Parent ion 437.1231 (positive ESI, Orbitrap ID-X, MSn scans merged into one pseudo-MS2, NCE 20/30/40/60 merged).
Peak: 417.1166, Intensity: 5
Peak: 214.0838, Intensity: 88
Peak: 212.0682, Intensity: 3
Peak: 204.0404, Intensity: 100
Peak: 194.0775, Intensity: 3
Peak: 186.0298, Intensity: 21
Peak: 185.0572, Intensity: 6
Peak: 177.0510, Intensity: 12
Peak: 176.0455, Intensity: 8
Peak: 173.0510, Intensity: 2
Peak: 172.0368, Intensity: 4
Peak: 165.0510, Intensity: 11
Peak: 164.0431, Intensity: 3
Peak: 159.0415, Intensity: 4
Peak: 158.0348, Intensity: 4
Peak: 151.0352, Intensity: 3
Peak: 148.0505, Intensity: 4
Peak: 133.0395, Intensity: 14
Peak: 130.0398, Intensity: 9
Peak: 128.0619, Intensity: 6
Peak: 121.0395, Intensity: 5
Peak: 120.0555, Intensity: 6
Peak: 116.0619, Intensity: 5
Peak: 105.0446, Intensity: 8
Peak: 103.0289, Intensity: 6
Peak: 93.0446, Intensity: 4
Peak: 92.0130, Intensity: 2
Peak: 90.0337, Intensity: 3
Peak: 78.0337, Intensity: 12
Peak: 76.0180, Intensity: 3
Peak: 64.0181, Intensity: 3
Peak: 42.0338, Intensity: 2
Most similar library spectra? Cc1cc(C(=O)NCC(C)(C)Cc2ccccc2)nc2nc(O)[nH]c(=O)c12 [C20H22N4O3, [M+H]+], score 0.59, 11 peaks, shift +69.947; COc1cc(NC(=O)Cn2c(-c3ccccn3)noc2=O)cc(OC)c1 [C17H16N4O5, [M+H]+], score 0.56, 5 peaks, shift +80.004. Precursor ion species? [M+H]+. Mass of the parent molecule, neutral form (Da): 436.1159. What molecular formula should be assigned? C20H16F4N4O3. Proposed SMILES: Cc1cc(C(=O)N2CCC(F)(c3cccc(C(F)(F)F)c3)C2)nc2[nH]c(=O)[nH]c(=O)c12.
